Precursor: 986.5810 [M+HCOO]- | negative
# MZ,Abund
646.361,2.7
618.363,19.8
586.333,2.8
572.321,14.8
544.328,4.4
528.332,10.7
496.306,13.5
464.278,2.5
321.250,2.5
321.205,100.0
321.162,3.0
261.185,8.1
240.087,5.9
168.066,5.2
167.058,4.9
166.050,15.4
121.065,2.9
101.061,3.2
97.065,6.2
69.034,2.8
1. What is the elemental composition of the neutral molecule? C53H83NO13
2. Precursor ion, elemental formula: C54H84NO15-
3. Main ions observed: 618.363 C34H52NO9-; 572.321 C32H46NO8-; 321.205 C19H29O4-
4. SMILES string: CCOC(=O)C1CCCCN1C(=O)C(=O)C1(O)OC(CC(OC)C(C)=CC=CC=CC(C)CC(C)C(=O)C(OC)C(O)C(C)=CC(C)C(=O)C=CC(C)CC2CCC(O)C(OC)C2)CCC1C
5. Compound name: Seco Rapamycin ethyl ester
6. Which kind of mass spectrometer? Orbitrap ID-X
7. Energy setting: NCE 15/20/60 merged
